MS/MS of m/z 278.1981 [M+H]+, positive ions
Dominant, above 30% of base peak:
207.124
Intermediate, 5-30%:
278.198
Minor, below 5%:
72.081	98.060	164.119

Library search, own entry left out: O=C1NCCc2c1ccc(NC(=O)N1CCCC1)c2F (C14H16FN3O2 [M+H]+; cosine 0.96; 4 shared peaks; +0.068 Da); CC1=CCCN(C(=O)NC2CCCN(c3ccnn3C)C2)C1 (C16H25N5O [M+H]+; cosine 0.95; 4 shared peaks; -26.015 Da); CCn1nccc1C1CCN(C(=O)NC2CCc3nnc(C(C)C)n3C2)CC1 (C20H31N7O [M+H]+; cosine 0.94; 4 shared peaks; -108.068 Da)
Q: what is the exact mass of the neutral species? 277.1903
Possible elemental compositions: C14H23N5O (+2.0 ppm), C14H31NS2 (+3.7 ppm), C12H28N3O2P (-3.9 ppm), C13H28ClN3O (-4.6 ppm); 5 CHNOPSFCl formulas within 5 ppm
Which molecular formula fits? C14H23N5O
Structure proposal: CC(C)c1nnc2n1CC(NC(=O)N1CCCC1)CC2
Instrument: Orbitrap ID-X
Collision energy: NCE 30%
